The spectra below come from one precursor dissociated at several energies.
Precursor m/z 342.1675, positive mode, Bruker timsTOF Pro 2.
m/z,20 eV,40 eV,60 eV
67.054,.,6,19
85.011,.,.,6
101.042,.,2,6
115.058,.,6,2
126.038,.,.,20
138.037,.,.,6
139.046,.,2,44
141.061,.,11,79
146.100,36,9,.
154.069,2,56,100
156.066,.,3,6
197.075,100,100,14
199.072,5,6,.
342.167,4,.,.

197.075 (C9H13N2OS+) dominates at low energy and 154.069 (C8H12NS+) at high energy.
1. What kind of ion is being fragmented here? [M+H]+
2. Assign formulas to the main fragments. 197.075 C9H13N2OS+; 154.069 C8H12NS+; 146.100 C7H16NS+; 141.061 C7H11NS+; 139.046 C7H9NS+; 126.038 C6H8NS+; 67.054 C5H7+
3. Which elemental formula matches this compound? C16H27N3OS2
4. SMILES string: CCc1nc(CCNC(=O)N(C)C2CCC(SC)C2)sc1C
